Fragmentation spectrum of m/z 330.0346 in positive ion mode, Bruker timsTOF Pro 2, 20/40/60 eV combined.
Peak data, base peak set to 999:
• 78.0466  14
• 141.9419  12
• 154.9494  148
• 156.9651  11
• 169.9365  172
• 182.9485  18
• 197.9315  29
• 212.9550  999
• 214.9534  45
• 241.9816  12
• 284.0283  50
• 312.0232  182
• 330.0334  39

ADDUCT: [M+H]+
FORMULA: C13H16BrNO4
SMILES: COc1cc(Br)ccc1C(=O)NCC(C)(C)C(=O)O
NAME: 3-[(4-bromo-2-methoxyphenyl)formamido]-2,2-dimethylpropanoic acid
